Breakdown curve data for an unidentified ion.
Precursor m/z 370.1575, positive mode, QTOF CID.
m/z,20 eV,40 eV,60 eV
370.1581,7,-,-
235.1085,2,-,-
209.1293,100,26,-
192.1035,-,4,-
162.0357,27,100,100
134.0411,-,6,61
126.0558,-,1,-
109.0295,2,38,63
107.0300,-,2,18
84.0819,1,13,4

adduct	[M+H]+
fragments	162.0357 C9H5FNO+, 134.0411 C8H5FN+, 84.0819 C5H10N+
formula	C20H20FN3O3
smiles	Cc1occc1C(=O)NC1CCN(C(=O)c2c[nH]c3cc(F)ccc23)CC1
